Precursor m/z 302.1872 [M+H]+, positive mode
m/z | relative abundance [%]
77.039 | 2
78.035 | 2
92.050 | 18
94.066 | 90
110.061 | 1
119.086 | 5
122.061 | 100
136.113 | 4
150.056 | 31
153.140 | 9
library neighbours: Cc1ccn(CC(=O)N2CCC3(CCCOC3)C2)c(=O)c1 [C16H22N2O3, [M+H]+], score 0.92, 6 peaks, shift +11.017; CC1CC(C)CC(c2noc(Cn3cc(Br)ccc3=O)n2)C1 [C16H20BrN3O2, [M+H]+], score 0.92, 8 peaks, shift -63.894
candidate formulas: C12H26F3N3S (-0.1 ppm), C17H23N3O2 (+3.0 ppm), C11H25F2N3O4 (-4.6 ppm), C12H24ClN7 (+5.8 ppm), C12H23F4N3O (+7.3 ppm); 16 CHNOPSFCl formulas within 10 ppm
formula: C17H23N3O2
fragments: 153.140 C9H17N2+; 122.061 C7H8NO+; 94.066 C6H8N+; 92.050 C6H6N+
smiles: C(c1nc(C2CC(C)CC(C)C2)no1)n1ccc(C)cc1=O
name: 1-{[3-(3,5-dimethylcyclohexyl)-1,2,4-oxadiazol-5-yl]methyl}-4-methyl-1,2-dihydropyridin-2-one
instrument: Bruker timsTOF Pro 2
collision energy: 40 eV
ccs: 177.5
